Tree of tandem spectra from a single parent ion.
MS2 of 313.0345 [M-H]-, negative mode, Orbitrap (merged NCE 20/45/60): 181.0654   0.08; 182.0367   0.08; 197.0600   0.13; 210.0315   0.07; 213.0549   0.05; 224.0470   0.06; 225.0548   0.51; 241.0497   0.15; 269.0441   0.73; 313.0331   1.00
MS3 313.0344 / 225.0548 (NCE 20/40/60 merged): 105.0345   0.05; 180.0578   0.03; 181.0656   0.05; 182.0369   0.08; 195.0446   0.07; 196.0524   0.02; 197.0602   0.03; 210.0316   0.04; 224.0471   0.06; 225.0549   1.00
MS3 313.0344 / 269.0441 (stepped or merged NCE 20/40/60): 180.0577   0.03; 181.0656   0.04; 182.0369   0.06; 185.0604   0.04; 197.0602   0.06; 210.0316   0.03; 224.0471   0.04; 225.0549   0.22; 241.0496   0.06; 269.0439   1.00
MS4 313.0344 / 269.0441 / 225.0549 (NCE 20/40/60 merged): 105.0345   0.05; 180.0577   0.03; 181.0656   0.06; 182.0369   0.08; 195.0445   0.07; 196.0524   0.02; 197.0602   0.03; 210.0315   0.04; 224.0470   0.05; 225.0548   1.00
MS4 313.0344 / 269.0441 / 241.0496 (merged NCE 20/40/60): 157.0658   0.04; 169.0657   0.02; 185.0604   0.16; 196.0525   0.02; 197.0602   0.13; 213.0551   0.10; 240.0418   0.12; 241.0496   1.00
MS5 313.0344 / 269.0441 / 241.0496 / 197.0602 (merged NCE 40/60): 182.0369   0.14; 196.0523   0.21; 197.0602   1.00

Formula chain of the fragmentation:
C16H9O7-, minus C2O4 gives C14H9O3-
C16H9O7-, minus CO2 gives C15H9O5-, minus CO2 gives C14H9O3-
C16H9O7-, minus CO2 gives C15H9O5-, minus CO gives C14H9O4-, minus CO2 gives C13H9O2-
- Write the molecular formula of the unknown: C16H10O7
- State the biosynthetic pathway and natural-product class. Polyketides > Polycyclic aromatic polyketides > Anthraquinones and anthrones
- Inferred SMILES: Cc1cc2c(c(O)c1C(=O)O)C(=O)c1c(O)cc(O)cc1C2=O
- So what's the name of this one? Endocrocin
